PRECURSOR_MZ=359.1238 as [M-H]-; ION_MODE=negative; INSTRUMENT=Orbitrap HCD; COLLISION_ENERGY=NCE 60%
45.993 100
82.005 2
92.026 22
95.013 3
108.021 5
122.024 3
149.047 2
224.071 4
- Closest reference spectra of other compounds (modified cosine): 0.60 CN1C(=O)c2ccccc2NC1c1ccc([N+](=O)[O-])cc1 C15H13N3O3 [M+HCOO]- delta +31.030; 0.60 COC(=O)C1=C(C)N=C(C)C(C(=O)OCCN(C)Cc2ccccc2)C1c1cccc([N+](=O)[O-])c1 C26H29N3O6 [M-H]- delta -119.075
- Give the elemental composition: C18H20N2O6
- Proposed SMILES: CCOC(=O)C1=C(C)NC(C)=C(C(=O)OC)C1c1cccc([N+](=O)[O-])c1
- Annotated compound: nitrendipine
